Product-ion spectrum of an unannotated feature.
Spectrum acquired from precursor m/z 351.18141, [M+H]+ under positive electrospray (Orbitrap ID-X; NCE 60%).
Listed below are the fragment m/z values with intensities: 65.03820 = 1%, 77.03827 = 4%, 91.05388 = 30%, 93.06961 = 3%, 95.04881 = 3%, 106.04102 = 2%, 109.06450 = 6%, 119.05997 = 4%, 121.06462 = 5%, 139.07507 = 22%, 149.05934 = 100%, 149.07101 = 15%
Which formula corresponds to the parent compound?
C20H22N4O2
What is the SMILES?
COc1cc(C(=O)N2CCC(c3nc4cccnc4n3C)C2)ccc1C
Substance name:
1-(3-METHOXY-4-METHYLBENZOYL)-3-{3-METHYL-3H-IMIDAZO[4,5-B]PYRIDIN-2-YL}PYRROLIDINE
